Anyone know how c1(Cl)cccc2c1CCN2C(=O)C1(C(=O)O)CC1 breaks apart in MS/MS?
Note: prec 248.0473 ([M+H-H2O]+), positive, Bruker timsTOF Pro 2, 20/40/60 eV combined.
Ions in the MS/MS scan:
(166.0666 100) (C12H8N+)
(125.0155 76) (C7H6Cl+)
(117.0574 51) (C8H7N+)
